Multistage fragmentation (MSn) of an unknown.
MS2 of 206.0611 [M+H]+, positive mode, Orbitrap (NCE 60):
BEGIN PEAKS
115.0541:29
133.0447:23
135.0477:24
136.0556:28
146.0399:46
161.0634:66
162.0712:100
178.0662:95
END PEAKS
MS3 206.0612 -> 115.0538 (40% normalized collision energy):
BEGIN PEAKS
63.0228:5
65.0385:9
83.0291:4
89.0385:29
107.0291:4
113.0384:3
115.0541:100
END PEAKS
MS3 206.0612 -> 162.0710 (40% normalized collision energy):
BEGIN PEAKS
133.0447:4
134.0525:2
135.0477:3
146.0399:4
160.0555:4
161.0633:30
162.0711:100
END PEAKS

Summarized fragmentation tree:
C11H9FNO2+ -(CO2)-> C10H9FN+
formula: C11H8FNO2
smiles: c1(C)cc(C(=O)O)c2ccc(F)cc2n1
